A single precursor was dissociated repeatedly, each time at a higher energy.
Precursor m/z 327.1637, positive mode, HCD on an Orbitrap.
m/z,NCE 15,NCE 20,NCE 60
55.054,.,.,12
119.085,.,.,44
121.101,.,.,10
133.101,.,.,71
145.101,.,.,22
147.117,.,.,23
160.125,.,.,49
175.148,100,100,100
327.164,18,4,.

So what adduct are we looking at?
[M+H]+
Which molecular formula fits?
C18H22N4S
SMILES:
Cc1cc(C(C)(C)C)cc(C)c1CSc1ncnc2nc[nH]c12
